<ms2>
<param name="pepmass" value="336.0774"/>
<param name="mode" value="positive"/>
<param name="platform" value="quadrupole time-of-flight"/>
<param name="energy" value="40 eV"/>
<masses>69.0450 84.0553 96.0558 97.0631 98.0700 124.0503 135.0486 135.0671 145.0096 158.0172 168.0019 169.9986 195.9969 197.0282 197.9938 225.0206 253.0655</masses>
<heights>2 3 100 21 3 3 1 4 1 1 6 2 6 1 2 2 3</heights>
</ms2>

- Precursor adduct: [M+H]+
- Formulas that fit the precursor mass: C13H11ClFN7O (+1.1 ppm), C9H19ClFN3O5S (-5.0 ppm), C10H9N9O5 (-7.6 ppm); 89 CHNOPSFCl formulas within 10 ppm
- Formula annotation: C13H11ClFN7O
- Assign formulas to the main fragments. 124.0503 C5H6N3O+, 96.0558 C4H6N3+, 84.0553 C3H6N3+
- Molecular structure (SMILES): c1ccc(Cl)c(F)c1-n1cc(C(=O)NCc2ncnn2C)nn1
